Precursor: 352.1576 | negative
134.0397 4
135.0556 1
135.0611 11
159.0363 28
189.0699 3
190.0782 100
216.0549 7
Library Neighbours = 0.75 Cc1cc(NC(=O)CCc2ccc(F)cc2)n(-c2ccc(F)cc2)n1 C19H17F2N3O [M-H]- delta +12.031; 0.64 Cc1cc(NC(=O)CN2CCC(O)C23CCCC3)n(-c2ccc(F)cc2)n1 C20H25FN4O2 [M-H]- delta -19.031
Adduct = [M-H]-
Formula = C19H20FN5O
Fragments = 190.0782 C10H9FN3-, 159.0363 C9H4FN2-
Smiles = c1ccc(-c2c(C)n[nH]c2NC(=O)C2CCn3c(cnc3C)C2)cc1F
Name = N-[4-(3-fluorophenyl)-3-methyl-1H-pyrazol-5-yl]-3-methyl-5H,6H,7H,8H-imidazo[1,5-a]pyridine-7-carboxamide
Instrument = Bruker timsTOF Pro 2
Collision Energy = 60 eV
Ccs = 187.9
